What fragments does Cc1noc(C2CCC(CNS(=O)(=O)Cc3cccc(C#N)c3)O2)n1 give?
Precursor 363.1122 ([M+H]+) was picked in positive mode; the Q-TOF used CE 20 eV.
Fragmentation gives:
Major, over 30%: m/z 116.0499, 299.1508, 363.1127
Moderate, 5 to 30%: m/z 167.0819, 171.0921, 215.1186, 230.0601
Minor, up to 5%: m/z 100.0761
Ion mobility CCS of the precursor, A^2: 180.1
